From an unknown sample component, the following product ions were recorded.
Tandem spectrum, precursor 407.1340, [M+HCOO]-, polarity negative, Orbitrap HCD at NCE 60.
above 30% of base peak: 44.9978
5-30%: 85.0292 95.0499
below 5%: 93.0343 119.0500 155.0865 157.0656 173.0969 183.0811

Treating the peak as [M+HCOO]- leaves a neutral of 407.1340 - 44.9982 = 362.1358 Da.
The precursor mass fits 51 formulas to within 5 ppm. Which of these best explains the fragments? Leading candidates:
C16H14N10O +1.6 ppm, 100%
C19H22O7 -2.1 ppm, 100%
C16H22N6S2 +2.9 ppm, 100%
Rather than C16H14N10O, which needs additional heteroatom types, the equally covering C19H22O7 is selected (-2.1 ppm, RDBE 9).
Going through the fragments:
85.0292 C4H5O2-, loss of C16H18O7
44.9978 CHO2-, loss of C19H22O7
These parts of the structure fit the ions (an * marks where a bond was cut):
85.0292 *OC(=O)C(=C)C
Record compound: Deacetylorientalide [C19H22O7] C=C(C)C(=O)OC1C(O)C(C=O)=CCCC(CO)=CC2OC(=O)C(=C)C21
Which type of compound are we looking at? Terpene lactones
